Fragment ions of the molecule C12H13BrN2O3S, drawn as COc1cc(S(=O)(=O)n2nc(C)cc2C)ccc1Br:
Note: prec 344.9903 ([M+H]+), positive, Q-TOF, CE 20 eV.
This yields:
248.922 100 C7H6BrO3S+
344.991 20 C12H14BrN2O3S+
184.960 10 C7H6BrO+
200.956 8
212.966 7
Collision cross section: 165.6
